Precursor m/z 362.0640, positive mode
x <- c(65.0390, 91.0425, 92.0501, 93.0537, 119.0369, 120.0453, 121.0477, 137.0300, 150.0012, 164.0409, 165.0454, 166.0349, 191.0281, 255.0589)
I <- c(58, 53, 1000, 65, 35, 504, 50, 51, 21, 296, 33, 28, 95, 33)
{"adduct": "[M+H]+", "neutral_mass": "361.0555", "candidate_formulas": "C14H16ClNO8 (+0.8 ppm), C19H6F3N5 (-2.2 ppm), C16H15N3O3S2 (+3.4 ppm); 128 CHNOPSFCl formulas within 10 ppm", "formula": "C16H15N3O3S2", "groups": "amide, aniline nitrogen, sulfonamide, benzene ring, thiazole", "smiles": "c12cc(NC(=O)c3cccc(NS(C)(=O)=O)c3)ccc1nc(C)s2", "name": "3-methanesulfonamido-N-(2-methyl-1,3-benzothiazol-6-yl)benzamide", "instrument": "Bruker timsTOF Pro 2", "collision_energy": "60 eV", "ccs": "191.8"}
